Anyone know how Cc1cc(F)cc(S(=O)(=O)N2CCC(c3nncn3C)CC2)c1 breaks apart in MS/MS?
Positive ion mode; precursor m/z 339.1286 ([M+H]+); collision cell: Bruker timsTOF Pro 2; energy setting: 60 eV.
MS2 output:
Big peaks, > 30 %: 110.0718
Mid-size peaks, 5–30 %: 124.0875	82.0658
Small peaks, ≤ 5 %: 97.0642	84.0563	109.0453	122.0719
Collision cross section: 177.6
